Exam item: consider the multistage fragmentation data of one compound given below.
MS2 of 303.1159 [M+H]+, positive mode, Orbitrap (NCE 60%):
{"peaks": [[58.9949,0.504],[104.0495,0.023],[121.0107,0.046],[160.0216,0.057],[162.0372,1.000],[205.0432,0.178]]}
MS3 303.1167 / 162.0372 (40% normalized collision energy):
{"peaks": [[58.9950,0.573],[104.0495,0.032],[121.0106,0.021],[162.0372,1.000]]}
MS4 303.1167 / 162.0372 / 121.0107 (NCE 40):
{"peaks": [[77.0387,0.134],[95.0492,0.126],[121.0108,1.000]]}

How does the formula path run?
C16H19N2O2S+, minus C7H11NO2 gives C9H8NS+, minus C2H3N gives C7H5S+
{"formula": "C16H18N2O2S", "smiles": "CC1(NC(=O)c2cnc(-c3ccccc3)s2)CCOCC1"}
